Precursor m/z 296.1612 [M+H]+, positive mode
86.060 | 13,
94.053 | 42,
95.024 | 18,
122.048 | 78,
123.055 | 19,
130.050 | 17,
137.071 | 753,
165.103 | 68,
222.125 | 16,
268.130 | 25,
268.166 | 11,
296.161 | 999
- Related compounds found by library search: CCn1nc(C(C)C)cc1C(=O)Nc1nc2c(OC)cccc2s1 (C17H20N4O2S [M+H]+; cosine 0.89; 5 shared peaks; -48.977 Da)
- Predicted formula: C14H21N3O4
- Assign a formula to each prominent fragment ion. 165.103 C9H13N2O+, 137.071 C7H9N2O+, 122.048 C6H6N2O+, 94.053 C5H6N2+
- Count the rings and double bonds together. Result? 6
- Predicted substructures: carboxylic acid, amide, morpholine, pyrazole
- Propose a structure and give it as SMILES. CCn1nc(C(C)C)cc1C(=O)N1CCOC(C(=O)O)C1
- Instrument: Bruker timsTOF Pro 2
- Energy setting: 20/40/60 eV combined
